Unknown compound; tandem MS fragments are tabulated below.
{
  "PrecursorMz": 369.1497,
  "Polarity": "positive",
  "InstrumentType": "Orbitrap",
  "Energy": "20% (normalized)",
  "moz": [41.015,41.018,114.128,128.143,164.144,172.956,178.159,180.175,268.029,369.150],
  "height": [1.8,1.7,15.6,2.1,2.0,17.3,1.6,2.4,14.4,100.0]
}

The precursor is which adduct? [M+H]+. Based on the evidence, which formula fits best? C19H26Cl2N2O. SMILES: CC(C)(C)CCN1CC2C(CNC(=O)c3cc(Cl)cc(Cl)c3)C2C1.
